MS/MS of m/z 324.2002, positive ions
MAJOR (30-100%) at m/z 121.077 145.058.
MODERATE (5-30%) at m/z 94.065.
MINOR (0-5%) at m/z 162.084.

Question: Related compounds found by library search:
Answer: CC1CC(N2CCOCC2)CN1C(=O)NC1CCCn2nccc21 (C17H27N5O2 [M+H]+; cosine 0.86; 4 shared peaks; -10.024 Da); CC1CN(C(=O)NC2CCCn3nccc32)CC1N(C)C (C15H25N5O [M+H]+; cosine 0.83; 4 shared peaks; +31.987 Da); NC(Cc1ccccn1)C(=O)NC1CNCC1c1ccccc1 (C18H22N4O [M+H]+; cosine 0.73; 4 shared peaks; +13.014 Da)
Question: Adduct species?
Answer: [M+H]+
Question: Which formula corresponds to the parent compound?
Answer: C16H23F2N5
Question: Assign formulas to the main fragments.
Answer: 162.084 C6H10F2N3+, 145.058 C6H7F2N2+, 121.077 C7H9N2+, 94.065 C6H8N+
Question: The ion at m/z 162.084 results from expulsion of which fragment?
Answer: C10H14N2
Question: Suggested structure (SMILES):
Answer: CC(C)n1ncc2c1C(NCc1cnn(CC(F)F)c1)CCC2
Question: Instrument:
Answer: Bruker timsTOF Pro 2
Question: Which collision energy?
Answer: 40 eV
Question: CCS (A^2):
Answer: 171.5
